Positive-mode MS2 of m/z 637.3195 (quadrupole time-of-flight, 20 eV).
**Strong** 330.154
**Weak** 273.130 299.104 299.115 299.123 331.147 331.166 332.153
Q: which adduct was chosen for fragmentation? [2M+Na]+
What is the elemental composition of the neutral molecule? C14H21N5O3
